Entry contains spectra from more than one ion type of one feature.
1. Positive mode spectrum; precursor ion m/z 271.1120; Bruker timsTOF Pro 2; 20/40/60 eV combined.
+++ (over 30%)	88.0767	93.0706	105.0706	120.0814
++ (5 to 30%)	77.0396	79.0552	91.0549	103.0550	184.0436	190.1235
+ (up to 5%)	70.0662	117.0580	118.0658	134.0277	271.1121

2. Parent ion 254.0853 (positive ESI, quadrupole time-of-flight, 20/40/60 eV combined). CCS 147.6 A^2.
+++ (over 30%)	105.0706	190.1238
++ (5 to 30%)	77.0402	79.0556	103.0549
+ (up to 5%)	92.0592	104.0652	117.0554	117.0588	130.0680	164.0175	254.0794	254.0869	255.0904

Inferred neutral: 270.1047 from 271.1120 as [M+H]+, 270.1046 from 254.0853 as [M+H-NH3]+
Which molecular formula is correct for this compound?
C12H18N2O3S
What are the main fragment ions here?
from the [M+H]+ precursor, 120.0814 C8H10N+; 105.0706 C8H9+; 93.0706 C7H9+; 91.0549 C7H7+; 88.0767 C4H10NO+
Annotation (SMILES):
NCc1ccccc1CS(=O)(=O)N1CCOCC1
